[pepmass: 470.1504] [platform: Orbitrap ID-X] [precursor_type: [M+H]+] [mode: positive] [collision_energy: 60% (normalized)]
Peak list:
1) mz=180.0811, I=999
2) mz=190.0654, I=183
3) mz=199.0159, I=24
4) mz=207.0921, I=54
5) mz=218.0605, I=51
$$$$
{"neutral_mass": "469.1425", "candidate_formulas": "C22H20F5N3O3 (+1.4 ppm), C17H24ClF4N7S (-1.6 ppm), C13H27Cl2F2N7O5 (+2.7 ppm), C14H28ClN9O3S2 (-2.9 ppm), C21H25ClFN3O6 (+3.3 ppm); 153 CHNOPSFCl formulas within 5 ppm", "formula": "C22H20F5N3O3", "smiles": "CC(C)(C(=O)NCC(F)(F)C(F)(F)F)C(=O)NC1C(=O)Nc2ccccc2-c2ccccc21"}
